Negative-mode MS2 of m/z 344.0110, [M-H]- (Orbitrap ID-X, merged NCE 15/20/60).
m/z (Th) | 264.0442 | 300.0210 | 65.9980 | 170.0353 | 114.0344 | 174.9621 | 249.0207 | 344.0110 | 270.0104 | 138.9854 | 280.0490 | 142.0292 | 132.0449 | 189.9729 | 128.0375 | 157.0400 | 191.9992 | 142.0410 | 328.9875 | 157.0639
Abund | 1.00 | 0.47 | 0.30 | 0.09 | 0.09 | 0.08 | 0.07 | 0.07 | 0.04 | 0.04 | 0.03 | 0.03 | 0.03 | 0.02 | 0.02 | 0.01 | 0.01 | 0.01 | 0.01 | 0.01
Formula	C12H12ClN3O5S
Smiles	COc1cc(NS(=O)(=O)c2ccc(C(=O)O)c(Cl)c2)nn1C
